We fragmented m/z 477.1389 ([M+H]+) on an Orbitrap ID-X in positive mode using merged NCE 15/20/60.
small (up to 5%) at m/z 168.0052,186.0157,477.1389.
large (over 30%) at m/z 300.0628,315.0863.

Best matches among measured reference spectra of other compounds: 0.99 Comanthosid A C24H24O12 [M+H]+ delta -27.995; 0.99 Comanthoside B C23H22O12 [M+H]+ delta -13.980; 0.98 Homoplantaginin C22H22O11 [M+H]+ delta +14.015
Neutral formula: C23H24O11
Major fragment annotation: 315.0863 C17H15O6+, 300.0628 C16H12O6+
Compound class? Phenylpropanoids and polyketides > Flavonoids
Origin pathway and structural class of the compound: Shikimates and Phenylpropanoids; Flavonoids
Candidate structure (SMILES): COc1ccc(-c2cc(=O)c3c(O)c(OC)c(OC4OC(CO)C(O)C(O)C4O)cc3o2)cc1
Compound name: linaroside
Which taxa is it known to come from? Linaria sessilis, Linaria kokanica, Lantana camara, Linaria kurdica
